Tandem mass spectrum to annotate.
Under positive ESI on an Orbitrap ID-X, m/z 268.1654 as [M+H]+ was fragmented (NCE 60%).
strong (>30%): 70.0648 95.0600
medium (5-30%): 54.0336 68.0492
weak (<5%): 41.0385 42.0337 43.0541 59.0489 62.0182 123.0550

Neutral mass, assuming [M+H]+: 268.1654 - 1.0073 = 267.1581 Da.
5 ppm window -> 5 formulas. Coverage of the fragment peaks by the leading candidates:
C11H23F2N3S +0.2 ppm, 52%
C13H21N3O3 -0.6 ppm, 100%
C8H22ClN7O +2.6 ppm, 46%
C7H22N7O2P +3.2 ppm, 52%
Unlike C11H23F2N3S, C13H21N3O3 can explain m/z 123.0550, namely as C6H7N2O+.
Scoring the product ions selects C13H21N3O3 (mass error -0.6 ppm, RDBE 5).
Annotated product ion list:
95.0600 C5H7N2+, loss of C8H15NO3
70.0648 C4H8N+, loss of C9H14N2O3; pyrrolinium (proline/pyrrolidine immonium)
68.0492 C4H6N+, loss of C9H16N2O3
54.0336 C3H4N+, loss of C10H18N2O3
42.0337 C2H4N+, loss of C11H18N2O3
Fragment-to-structure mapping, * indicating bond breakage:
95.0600 *Cc1cnn(C)c1
70.0648 *C1CCN(*)C1
68.0492 *C1CCN(*)C1
Confirmed: COCCOC1CCN(C(=O)Cc2cnn(C)c2)C1 (C13H21N3O3).
